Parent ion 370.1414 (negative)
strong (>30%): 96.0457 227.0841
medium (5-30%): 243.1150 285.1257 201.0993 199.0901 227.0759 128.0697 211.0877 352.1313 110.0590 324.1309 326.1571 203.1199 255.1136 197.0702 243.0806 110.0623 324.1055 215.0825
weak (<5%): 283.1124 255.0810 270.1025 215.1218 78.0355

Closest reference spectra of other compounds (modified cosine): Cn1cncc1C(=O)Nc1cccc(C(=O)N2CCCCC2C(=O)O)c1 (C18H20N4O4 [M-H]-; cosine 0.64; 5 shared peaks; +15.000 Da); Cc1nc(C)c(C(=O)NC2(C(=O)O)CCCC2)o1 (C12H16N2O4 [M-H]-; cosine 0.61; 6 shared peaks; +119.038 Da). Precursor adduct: [M-H]-. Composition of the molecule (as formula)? C19H21N3O5. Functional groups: carboxylic acid, amide, benzene ring, piperidine. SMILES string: c1(C(=O)N2CCCCC2C(=O)O)cccc(NC(=O)c2oc(C)nc2C)c1. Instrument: Bruker timsTOF Pro 2. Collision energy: 40 eV. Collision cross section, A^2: 200.1.
